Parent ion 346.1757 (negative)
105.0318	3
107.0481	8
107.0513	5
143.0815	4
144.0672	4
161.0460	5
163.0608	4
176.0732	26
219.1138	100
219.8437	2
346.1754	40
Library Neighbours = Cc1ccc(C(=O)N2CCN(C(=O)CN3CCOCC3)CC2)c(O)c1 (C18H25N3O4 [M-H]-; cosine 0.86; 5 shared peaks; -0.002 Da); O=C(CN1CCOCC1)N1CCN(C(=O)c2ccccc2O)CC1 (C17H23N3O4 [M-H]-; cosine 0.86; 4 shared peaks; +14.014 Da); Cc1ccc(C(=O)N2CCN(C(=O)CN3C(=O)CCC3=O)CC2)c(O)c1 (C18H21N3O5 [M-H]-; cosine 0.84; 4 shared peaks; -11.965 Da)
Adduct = [M-H]-
Formula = C18H25N3O4
Fragments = 219.1138 C12H15N2O2-; 143.0815 C6H11N2O2-; 107.0513 C7H7O-
Smiles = Cc1ccc(O)c(C(=O)N2CCN(C(=O)CN3CCOCC3)CC2)c1
Instrument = Bruker timsTOF Pro 2
Collision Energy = stepped 20/40/60 eV
Ccs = 195.6
